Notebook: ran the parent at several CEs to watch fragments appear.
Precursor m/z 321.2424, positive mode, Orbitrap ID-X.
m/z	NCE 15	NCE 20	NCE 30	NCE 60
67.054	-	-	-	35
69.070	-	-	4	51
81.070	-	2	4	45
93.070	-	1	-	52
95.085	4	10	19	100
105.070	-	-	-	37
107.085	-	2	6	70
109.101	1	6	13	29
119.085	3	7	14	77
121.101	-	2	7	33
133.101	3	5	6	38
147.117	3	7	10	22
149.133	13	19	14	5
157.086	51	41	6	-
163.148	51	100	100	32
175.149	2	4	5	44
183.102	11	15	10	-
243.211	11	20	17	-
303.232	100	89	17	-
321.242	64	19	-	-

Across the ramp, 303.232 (C20H31O2+) is the base peak at the low end and 95.085 (C7H11+) at the high end.
adduct	[M+H]+
fragments	303.232 C20H31O2+; 243.211 C18H27+; 183.102 C10H15O3+; 175.149 C13H19+; 163.148 C12H19+; 157.086 C8H13O3+; 149.133 C11H17+; 147.117 C11H15+
formula	C20H32O3
np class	Terpenoids; Diterpenoids
smiles	CC1=CCC2C(C)(C)CCCC2(C)C12CCC(C)(CC(=O)O)O2
name	Grindelic acid
